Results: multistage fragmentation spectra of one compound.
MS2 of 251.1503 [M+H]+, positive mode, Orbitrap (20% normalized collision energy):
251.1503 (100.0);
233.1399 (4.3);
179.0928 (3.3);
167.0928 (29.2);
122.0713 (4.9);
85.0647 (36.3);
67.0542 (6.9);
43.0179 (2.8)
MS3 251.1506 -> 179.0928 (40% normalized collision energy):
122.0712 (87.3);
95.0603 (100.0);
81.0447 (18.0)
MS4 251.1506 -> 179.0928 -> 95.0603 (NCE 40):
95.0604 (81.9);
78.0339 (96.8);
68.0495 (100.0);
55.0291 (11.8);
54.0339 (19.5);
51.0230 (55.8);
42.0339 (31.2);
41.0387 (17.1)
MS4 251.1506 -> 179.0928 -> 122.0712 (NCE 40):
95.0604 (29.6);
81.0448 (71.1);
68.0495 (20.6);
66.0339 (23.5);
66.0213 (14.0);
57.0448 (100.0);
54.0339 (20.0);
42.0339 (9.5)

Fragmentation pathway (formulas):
C12H19N4O2+ -(C4H8O)-> C8H11N4O+ -(C3H4N2O)-> C5H7N2+
C12H19N4O2+ -(C4H8O)-> C8H11N4O+ -(C2H3NO)-> C6H8N3+
Which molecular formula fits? C12H18N4O2
Annotated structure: CNc1nc(C)cc(C(=O)NCC2CCCO2)n1
